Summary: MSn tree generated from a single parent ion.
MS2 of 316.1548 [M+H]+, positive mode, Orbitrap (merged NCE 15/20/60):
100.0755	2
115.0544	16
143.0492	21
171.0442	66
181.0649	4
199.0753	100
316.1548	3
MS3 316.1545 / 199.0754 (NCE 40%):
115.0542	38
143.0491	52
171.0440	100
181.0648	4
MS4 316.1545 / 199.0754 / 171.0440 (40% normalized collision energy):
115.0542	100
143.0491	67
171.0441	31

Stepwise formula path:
C18H22NO4+, minus C5H11NO2 gives C13H11O2+, minus C2H4 gives C11H7O2+
Formula: C18H21NO4
Smiles: CCOc1ccc2ccccc2c1C(=O)N1CC(O)CC(O)C1
Name: (3R,5S)-1-(2-ethoxynaphthalene-1-carbonyl)piperidine-3,5-diol
